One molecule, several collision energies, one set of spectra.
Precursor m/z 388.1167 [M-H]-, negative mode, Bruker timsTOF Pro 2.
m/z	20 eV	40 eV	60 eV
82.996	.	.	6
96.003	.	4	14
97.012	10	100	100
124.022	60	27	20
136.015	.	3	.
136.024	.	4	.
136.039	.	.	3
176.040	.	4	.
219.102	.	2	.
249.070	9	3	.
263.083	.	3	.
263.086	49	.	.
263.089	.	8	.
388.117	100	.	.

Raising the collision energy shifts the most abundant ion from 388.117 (C19H22N3O2S2-) to 97.012 (C5H5S-).
Question: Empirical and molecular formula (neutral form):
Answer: C19H23N3O2S2
Question: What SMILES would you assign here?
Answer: CCCC(NC(=O)c1scnc1C1CC1)C(=O)N1CCc2sccc2C1
